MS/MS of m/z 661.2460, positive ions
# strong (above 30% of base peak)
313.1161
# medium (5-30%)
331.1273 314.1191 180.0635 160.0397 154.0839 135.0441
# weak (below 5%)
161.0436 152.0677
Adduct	[2M+H]+
Formula	C15H17F3N2O3
Smiles	CC1(C(F)(F)F)CCN(C(=O)NCc2cccc(C(=O)O)c2)C1
Instrument	Bruker timsTOF Pro 2
Collision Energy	60 eV
Ccs	236.3
